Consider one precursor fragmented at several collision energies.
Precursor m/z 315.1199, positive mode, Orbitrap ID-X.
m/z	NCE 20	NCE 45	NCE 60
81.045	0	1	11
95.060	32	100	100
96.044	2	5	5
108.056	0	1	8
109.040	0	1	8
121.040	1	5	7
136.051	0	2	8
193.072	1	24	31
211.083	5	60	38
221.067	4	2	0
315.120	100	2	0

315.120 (C14H15N6O3+) rules the low-energy spectrum, and 95.060 (C5H7N2+) rules the high-energy one.
ADDUCT	[M+H]+
FRAGMENTS	193.072 C8H9N4O2+, 95.060 C5H7N2+
FORMULA	C14H14N6O3
SMILES	c12c(=O)n(C)c(=O)n(C)c1ncn2CC(=O)Nc1ccncc1
